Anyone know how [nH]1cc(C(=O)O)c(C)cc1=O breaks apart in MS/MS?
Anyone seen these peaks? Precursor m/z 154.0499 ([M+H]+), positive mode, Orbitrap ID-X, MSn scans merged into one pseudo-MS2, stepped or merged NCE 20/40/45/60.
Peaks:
43.0178/4
53.0385/11
65.0384/19
66.0336/4 C4H4N+
67.0177/3
80.0493/9 C5H6N+
92.0493/4 C6H6N+
108.0443/9 C6H6NO+
110.0599/3 C6H8NO+
126.0548/7 C6H8NO2+
136.0393/5 C7H6NO2+
154.0498/100 C7H8NO3+
